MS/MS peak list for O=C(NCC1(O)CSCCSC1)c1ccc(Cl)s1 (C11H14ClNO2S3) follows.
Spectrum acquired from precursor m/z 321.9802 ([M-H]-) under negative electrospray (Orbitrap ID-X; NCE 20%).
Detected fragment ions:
TALL	321.9801 [C11H13ClNO2S3-]	204.0158 [C7H10NO2S2-]	261.9767 [C9H9ClNO2S2-]
MEDIUM	303.9695 [C11H11ClNOS3-]	41.9984 [CNO-]	215.9891 [C8H7ClNO2S-]	213.9736 [C8H5ClNO2S-]	58.9960 [C2H3S-]	116.9575 [C4H2ClS-]	243.9661 [C9H7ClNOS2-]
SHORT	160.0260 [C6H10NS2-]	126.0021 [C5H4NOS-]
